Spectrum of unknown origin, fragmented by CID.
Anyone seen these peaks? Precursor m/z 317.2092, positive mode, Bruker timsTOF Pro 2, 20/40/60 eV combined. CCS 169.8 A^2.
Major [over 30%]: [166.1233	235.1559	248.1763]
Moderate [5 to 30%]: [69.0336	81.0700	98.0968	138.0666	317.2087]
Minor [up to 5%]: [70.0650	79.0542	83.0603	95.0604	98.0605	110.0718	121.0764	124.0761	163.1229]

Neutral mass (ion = [M+H]+): 317.2092 - 1.0073 = 316.2019 Da.
Filtering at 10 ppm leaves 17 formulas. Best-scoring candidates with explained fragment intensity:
C13H25FN6O2 -1.2 ppm, 100%
C16H24N6O +2.4 ppm, 100%
C15H28N2O5 +6.6 ppm, 81%
Parsimony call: C16H24N6O (+2.4 ppm, RDBE 8) beats C13H25FN6O2, which covers the fragments equally but needs more heteroatom kinds.
Diagnostic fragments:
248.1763 C14H22N3O+, loss of C2H3N3
235.1559 C12H19N4O+, loss of C4H6N2
166.1233 C10H16NO+, loss of C6H9N5
138.0666 C6H8N3O+, loss of C10H17N3
124.0761 C7H10NO+, loss of C9H15N5
98.0968 C6H12N+, loss of C10H13N5O
81.0700 C6H9+, loss of C10H16N6O
79.0542 C6H7+, loss of C10H18N6O
69.0336 C4H5O+, loss of C12H20N6
Rough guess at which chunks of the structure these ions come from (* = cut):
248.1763 *CCCC(=O)N1CCCCC1Cn1cc(C)cn1
235.1559 *CC1CCCCN1C(=O)CCCn1cncn1
166.1233 *CCCC(=O)N1CCCCC1C*
138.0666 *C(=O)CCCn1cncn1
The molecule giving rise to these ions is Cc1cnn(CC2CCCCN2C(=O)CCCn2cncn2)c1 (C16H24N6O).
